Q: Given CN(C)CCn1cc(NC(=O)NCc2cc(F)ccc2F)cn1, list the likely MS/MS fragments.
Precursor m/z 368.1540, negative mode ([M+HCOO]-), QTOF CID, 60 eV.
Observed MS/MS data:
abundant, 30-100%:
93.015 [C6H2F-] 113.020 [C6H3F2-]
less abundant, 5-30%:
81.033 128.014 [C8H2NO-] 148.020 [C8H3FNO-]
low abundance, 0-5%:
73.009 [C6H-] 105.020 [C4HN4-] 108.021 141.017 168.025
CCS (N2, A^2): 195.2
